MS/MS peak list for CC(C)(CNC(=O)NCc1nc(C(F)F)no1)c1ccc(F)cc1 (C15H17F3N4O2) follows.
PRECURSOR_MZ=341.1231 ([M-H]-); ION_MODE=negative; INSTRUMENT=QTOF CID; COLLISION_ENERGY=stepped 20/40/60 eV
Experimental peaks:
71.026, 100 C2H3N2O-
221.109, 73 C12H14FN2O-
128.027, 61 C4H3FN3O-
148.033, 28 C4H4F2N3O-
93.027, 26 C2H3F2N2-
341.124, 21 C15H16F3N4O2-
237.110, 6
237.116, 6
